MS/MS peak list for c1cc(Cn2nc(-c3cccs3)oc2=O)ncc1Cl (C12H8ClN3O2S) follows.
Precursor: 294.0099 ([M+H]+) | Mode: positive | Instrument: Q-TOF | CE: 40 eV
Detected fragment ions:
(167.0012 m/z, 0.03)
(141.0220 m/z, 0.64)
(139.0063 m/z, 0.12)
(137.0179 m/z, 0.03) C6H5N2S+
(127.0184 m/z, 0.02)
(126.0104 m/z, 0.03) C6H5ClN+
(114.0108 m/z, 0.23) C5H5ClN+
(111.9954 m/z, 1.00) C5H3ClN+
(110.9904 m/z, 0.04)
(110.0065 m/z, 0.06)
(106.0530 m/z, 0.05)
(105.0451 m/z, 0.08)
(101.0028 m/z, 0.04)
(78.0339 m/z, 0.13) C5H4N+
(76.0185 m/z, 0.11) C5H2N+
CCS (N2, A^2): 162.4
